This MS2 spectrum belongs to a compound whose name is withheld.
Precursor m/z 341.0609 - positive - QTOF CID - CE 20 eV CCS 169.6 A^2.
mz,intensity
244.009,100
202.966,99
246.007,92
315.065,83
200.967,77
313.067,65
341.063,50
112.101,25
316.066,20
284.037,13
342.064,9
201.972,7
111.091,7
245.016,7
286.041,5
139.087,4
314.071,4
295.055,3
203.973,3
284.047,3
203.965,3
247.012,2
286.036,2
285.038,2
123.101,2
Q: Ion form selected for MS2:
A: [M+H]+
Q: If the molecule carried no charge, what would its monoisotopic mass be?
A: 340.0535
Q: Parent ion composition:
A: C13H18BrN4O2+
Q: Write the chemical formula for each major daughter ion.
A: 313.067 C12H18BrN4O+; 284.037 C11H15BrN3O+; 244.009 C8H11BrN3O+; 200.967 C6H6BrN2O+; 112.101 C6H12N2+
Q: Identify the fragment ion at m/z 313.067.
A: C12H18BrN4O+
Q: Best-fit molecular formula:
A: C13H17BrN4O2
Q: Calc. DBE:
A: 7
Q: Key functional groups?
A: amide, lactam, piperazine, pyrazole, aryl bromide
Q: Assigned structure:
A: C(=O)(c1nn(CC)cc1Br)N1CCN(C2CC2)C(=O)C1
